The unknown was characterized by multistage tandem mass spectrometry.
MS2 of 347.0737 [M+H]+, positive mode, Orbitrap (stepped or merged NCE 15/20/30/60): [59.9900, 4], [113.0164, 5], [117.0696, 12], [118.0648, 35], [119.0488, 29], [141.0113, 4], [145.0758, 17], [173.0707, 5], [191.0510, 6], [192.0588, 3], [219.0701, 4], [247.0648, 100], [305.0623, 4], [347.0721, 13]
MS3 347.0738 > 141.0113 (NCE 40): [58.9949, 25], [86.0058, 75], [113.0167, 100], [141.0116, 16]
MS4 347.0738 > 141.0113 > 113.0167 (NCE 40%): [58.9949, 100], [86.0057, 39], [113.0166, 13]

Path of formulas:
C14H15N6OS2+ -(C9H10N4S)-> C5H5N2OS+ -(CO)-> C4H5N2S+
FORMULA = C14H14N6OS2
SMILES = Cc1ccc(-c2nnc(SCC(=O)Nc3nccs3)n2N)cc1
